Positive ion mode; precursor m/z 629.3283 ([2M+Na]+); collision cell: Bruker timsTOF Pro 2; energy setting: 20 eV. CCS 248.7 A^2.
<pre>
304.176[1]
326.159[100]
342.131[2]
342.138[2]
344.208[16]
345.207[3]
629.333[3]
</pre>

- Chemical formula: C15H21N5O2
- IHD? 8
